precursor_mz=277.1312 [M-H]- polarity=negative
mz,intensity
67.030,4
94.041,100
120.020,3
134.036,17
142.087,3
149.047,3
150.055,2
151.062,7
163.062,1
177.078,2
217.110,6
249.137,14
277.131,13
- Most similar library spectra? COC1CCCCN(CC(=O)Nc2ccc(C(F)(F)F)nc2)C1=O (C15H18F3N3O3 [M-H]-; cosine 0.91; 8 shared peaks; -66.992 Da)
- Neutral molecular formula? C13H18N4O3
- Structure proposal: COC1CCCCN(CC(=O)Nc2cncnc2)C1=O
- Any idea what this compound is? 2-(3-methoxy-2-oxoazepan-1-yl)-N-(pyrimidin-5-yl)acetamide
- Instrument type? Bruker timsTOF Pro 2
- Energy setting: 40 eV
- Collision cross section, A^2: 166.8
